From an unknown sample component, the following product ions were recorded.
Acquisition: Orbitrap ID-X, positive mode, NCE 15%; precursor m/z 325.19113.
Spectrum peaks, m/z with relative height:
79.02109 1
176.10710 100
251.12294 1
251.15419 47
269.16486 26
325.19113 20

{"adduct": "[M+H]+", "formula": "C20H24N2O2", "smiles": "c1ccccc1N(CCN(C(=O)CC)c1ccccc1)C(=O)CC"}
